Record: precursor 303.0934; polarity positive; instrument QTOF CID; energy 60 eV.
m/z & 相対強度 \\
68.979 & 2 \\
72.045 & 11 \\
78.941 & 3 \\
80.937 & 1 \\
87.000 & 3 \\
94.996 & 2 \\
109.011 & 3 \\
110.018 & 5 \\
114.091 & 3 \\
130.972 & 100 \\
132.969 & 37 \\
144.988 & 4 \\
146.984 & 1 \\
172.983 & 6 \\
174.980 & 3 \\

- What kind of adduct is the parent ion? [M+H]+
- The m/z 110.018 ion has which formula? C6H6S+
- What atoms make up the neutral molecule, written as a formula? C13H19ClN2O2S
- How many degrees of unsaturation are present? 5
- Annotated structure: CC(C)NC(=O)CCNC(=O)CCc1cc(Cl)cs1
- What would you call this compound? 3-[3-(4-chlorothiophen-2-yl)propanamido]-N-(propan-2-yl)propanamide
